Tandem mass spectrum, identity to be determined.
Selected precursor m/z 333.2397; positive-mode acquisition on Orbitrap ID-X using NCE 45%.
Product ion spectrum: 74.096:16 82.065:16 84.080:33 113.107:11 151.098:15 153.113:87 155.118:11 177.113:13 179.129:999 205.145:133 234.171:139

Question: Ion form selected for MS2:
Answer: [M+H]+
Question: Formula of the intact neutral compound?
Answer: C17H28N6O
Question: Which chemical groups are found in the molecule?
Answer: amide; tertiary amine; aniline nitrogen; piperazine; pyrrolidine; pyrimidine
Question: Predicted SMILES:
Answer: CCNc1cc(C)nc(N2CCN(CC(=O)N3CCCC3)CC2)n1
Question: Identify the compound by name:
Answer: 2-{4-[4-(ethylamino)-6-methylpyrimidin-2-yl]piperazin-1-yl}-1-(pyrrolidin-1-yl)ethan-1-one
